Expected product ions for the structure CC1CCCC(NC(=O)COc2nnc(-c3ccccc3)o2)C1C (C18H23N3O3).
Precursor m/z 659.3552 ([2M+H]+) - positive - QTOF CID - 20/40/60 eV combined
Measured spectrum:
69.0703 52
111.1151 44
131.0608 46
148.0907 20
175.0500 121
176.0804 36
220.0723 497
221.0716 56
330.1821 999
Ion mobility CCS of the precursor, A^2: 259.1
